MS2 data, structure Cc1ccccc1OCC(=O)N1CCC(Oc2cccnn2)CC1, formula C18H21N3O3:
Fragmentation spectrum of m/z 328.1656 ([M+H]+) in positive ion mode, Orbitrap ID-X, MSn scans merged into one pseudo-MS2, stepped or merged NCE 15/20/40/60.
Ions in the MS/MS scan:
+++ [above 30% of base peak]: 232.1332 [C14H18NO2+], 83.0728 [C5H9N+], 68.0493 [C4H6N+], 121.0646 [C8H9O+], 82.0650 [C5H8N+]. ++ [5-30%]: 91.0541 [C7H7+], 42.0338 [C2H4N+], 178.0863 [C10H12NO2+], 190.0862 [C11H12NO2+], 125.0834 [C7H11NO+], 84.0806 [C5H10N+], 204.1383 [C13H18NO+], 149.0596 [C9H9O2+], 93.0697 [C7H9+], 162.0912 [C10H12NO+], 67.0541 [C5H7+].
